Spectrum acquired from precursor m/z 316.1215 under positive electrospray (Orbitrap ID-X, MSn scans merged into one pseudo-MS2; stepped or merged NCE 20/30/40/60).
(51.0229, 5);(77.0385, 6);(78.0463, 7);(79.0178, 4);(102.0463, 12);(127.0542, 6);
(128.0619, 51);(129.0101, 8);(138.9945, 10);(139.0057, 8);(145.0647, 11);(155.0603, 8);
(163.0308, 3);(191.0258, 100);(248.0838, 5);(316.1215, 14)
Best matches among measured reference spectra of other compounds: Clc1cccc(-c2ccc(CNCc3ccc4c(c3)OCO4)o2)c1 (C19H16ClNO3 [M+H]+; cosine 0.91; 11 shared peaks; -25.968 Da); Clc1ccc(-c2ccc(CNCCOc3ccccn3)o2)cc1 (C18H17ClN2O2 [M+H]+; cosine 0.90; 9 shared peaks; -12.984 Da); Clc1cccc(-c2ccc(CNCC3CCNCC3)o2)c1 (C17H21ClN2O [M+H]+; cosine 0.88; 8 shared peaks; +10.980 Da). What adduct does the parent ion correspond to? [M+H]+. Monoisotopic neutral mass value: 315.1138. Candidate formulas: C9H20Cl2FN7 (+0.3 ppm), C17H18ClN3O (+1.2 ppm), C7H16ClF2N9O (+2.5 ppm), C15H17N5OS (-3.7 ppm), C15H22FNOS2 (+4.9 ppm); 21 CHNOPSFCl formulas within 5 ppm. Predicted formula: C17H18ClN3O. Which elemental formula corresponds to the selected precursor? C17H19ClN3O+. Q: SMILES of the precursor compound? Clc1cccc(-c2ccc(CNCCCn3ccnc3)o2)c1.
